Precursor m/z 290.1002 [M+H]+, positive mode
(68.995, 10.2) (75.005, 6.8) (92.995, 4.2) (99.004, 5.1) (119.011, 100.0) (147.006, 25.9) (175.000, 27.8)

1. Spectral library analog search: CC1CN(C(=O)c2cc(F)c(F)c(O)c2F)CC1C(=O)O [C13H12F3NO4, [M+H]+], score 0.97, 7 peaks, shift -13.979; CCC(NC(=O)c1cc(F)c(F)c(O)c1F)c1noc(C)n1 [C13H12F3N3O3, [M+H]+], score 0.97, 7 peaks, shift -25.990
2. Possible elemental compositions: C13H14F3NO3 (+1.2 ppm), C8H12FN7O4 (-1.9 ppm), C10H16ClN5O3 (-4.3 ppm), C13H20ClNO2S (+9.0 ppm); 37 CHNOPSFCl formulas within 10 ppm
3. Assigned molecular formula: C13H14F3NO3
4. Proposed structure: C1CC(C)N(C(=O)c2cc(F)c(F)c(O)c2F)CCO1
5. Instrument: Bruker timsTOF Pro 2
6. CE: 60 eV
7. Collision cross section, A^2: 157.6
